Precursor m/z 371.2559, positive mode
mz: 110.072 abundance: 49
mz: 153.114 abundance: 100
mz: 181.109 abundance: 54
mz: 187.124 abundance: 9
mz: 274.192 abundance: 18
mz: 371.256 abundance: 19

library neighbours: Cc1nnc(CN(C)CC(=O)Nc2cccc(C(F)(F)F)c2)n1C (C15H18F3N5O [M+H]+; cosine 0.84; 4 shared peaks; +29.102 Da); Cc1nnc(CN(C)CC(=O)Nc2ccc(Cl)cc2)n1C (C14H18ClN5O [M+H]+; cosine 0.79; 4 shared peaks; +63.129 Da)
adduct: [M+H]+
neutral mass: 370.2481
candidate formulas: C20H30N6O (+1.4 ppm), C25H32F2 (+3.8 ppm), C16H36ClFN4O2 (-6.6 ppm); 28 CHNOPSFCl formulas within 10 ppm
formula: C20H30N6O
fragments: 274.192 C16H24N3O+; 187.124 C12H15N2+; 181.109 C8H13N4O+; 153.114 C7H13N4+; 110.072 C5H8N3+
smiles: Cc1cccc(N2CCN(C(=O)CN(C)Cc3nnc(C)n3C)CC2)c1C
instrument: Bruker timsTOF Pro 2
collision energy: stepped 20/40/60 eV
ccs: 201.8
